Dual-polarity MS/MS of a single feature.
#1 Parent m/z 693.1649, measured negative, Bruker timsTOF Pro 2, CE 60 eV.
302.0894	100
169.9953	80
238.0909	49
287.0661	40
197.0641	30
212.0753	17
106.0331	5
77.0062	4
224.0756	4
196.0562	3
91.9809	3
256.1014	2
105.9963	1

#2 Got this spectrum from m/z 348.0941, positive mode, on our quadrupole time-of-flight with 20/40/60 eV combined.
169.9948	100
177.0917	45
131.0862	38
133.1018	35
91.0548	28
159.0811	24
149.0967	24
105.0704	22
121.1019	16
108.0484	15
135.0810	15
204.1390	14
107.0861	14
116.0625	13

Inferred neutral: 347.0861 from 693.1649 as [2M-H]-; 347.0868 from 348.0941 as [M+H]+
FORMULA	C14H21NO5S2
FRAGMENTS	from the [2M-H]- precursor, 302.0894 C13H20NO3S2-, 238.0909 C12H16NO2S-, 212.0753 C10H14NO2S-, 197.0641 C10H13O2S-, 169.9953 C3H8NO3S2-
SMILES	Cc1cc(C)c(S(=O)(=O)NCCS(C)=O)c(C)c1CC(=O)O
